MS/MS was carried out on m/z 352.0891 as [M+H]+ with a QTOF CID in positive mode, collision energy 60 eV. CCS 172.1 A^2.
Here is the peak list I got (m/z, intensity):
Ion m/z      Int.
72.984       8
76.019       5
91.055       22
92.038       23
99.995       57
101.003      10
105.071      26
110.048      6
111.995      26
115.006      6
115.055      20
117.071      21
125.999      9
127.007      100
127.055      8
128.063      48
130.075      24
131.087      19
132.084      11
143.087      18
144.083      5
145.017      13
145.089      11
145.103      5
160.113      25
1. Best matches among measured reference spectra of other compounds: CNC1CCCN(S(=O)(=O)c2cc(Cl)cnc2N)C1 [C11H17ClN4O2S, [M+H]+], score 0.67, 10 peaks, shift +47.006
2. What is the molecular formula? C16H18ClN3O2S
3. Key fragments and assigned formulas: 160.113 C11H14N+; 128.063 C10H8+; 127.007 C5H4ClN2+; 117.071 C9H9+; 111.995 C5H3ClN+; 105.071 C8H9+; 92.038 C5H4N2+; 91.055 C7H7+
4. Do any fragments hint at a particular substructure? 91.055 = benzyl/tropylium
5. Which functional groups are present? sulfonamide, benzene ring, pyridine, pyrrolidine, aryl chloride
6. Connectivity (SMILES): Cc1ccccc1C1CCN(S(=O)(=O)c2cc(Cl)cnc2N)C1
